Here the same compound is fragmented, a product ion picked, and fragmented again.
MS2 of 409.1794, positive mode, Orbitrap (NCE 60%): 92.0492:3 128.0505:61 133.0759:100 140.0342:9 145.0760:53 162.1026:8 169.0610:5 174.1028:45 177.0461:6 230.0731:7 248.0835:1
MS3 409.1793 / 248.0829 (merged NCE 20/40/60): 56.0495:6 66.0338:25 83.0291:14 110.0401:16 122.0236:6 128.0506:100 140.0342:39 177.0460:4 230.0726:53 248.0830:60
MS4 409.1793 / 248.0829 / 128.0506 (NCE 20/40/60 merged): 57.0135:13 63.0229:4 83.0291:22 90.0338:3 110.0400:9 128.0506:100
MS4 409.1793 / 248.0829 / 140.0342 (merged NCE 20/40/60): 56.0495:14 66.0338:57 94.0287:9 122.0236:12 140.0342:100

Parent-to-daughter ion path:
C21H22FN6O2+, minus C9H11N3 gives C12H11FN3O2+
- Precursor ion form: [M+H]+
- Best-fit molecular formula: C21H21FN6O2
- Assigned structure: N(Cc1ncccc1F)C(=O)c1coc(CCNCCc2nc3ccccc3[nH]2)n1
